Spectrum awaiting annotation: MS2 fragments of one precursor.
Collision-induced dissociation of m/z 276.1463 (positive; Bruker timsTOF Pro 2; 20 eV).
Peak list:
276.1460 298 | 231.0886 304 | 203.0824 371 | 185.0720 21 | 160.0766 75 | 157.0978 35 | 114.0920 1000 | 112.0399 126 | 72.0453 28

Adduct [M+H]+ -> M = 276.1463 - 1.0073 = 275.1390 Da
Accurate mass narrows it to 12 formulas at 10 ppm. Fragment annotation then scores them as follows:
C10H18FN5O3 -1.3 ppm, 100%
C13H17N5O2 +2.9 ppm, 100%
C11H22N3O3P -3.1 ppm, 96%
C12H22ClN3O2 -3.7 ppm, 96%
C10H21N5O2S -9.3 ppm, 96%
Equal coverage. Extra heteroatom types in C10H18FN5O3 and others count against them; C13H17N5O2 stands (+2.9 ppm, RDBE 8).
Explained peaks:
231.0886 C11H11N4O2+, loss of dimethylamine or ethylamine (C2H7N)
114.0920 C6H12NO+, loss of C7H6N4O
Bond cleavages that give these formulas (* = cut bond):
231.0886 *C(=O)CCCn1nnn(-c2ccccc2)c1=O
114.0920 *CCCC(=O)N(C)C
The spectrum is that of N,N-dimethyl-4-(5-oxo-4-phenyl-4,5-dihydro-1H-1,2,3,4-tetrazol-1-yl)butanamide, C13H17N5O2, SMILES CN(C)C(=O)CCCn1nnn(-c2ccccc2)c1=O.
